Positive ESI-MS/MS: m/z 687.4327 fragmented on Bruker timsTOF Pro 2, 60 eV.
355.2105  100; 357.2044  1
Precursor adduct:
[2M+Na]+
Formula:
C18H28N4O2
Formula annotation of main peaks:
355.2105 C18H28N4NaO2+
